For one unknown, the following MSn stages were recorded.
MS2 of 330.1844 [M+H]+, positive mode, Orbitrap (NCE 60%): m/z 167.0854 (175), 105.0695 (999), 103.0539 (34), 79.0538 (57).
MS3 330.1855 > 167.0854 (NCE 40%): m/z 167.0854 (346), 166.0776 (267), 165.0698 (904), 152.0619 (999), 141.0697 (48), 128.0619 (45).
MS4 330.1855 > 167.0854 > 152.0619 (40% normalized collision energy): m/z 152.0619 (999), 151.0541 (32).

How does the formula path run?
C23H24NO+ -(C10H13NO)-> C13H11+ -(CH3)-> C12H8+
Question: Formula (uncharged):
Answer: C23H23NO
Question: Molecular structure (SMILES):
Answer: Cc1ccc(CNC(=O)CC(c2ccccc2)c2ccccc2)cc1
